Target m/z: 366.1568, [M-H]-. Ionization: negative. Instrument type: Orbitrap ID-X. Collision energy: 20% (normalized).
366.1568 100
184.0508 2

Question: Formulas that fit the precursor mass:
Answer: C17H23F2N5S (-0.4 ppm), C19H21N5O3 (-1.0 ppm), C13H22N9O2P (+1.8 ppm), C18H25NO7 (+2.7 ppm), C16H22FN5O4 (-4.1 ppm); 28 CHNOPSFCl formulas within 5 ppm
Question: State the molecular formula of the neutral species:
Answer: C19H21N5O3
Question: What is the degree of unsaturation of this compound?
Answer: 12
Question: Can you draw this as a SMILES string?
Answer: O=C(CN1C(=O)NC2(CCCCC2)C1=O)Nc1cccc(-c2cn[nH]c2)c1
